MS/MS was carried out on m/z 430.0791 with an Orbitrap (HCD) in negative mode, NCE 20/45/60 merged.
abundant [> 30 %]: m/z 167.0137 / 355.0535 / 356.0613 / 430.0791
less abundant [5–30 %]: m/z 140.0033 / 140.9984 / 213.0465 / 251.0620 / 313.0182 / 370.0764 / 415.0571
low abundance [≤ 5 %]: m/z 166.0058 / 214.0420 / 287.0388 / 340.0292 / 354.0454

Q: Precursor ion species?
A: [M-H]-
Q: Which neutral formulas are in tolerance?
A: C21H19ClFN3O2S (-1.6 ppm), C18H22FNO6S2 (-2.0 ppm), C18H19F2NO7S (+3.1 ppm), C18H14FN5O7 (-3.1 ppm); 130 CHNOPSFCl formulas within 5 ppm
Q: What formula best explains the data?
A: C21H19ClFN3O2S
Q: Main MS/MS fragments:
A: 415.0571 C20H15ClFN3O2S-, 370.0764 C19H14ClFN3O2-, 356.0613 C18H12ClFN3O2-
Q: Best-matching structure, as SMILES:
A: c1(F)ccc2ncc(C(=O)N3CCSCC3)c(Nc3ccc(OC)c(Cl)c3)c2c1
